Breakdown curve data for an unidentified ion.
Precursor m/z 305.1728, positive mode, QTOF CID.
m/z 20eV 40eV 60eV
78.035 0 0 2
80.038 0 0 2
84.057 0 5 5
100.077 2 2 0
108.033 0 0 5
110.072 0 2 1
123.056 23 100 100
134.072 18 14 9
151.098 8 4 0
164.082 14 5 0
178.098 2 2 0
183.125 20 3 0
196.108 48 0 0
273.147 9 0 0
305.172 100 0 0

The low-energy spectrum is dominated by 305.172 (C14H21N6O2+), the high-energy spectrum by 123.056 (C6H7N2O+).
Adduct	[M+H]+
Fragments	196.108 C9H14N3O2+, 183.125 C8H15N4O+, 164.082 C8H10N3O+, 134.072 C7H8N3+, 123.056 C6H7N2O+
Formula	C14H20N6O2
Smiles	CCc1cc(C(=O)N2CC(OC)CC2c2nc(C)n[nH]2)[nH]n1
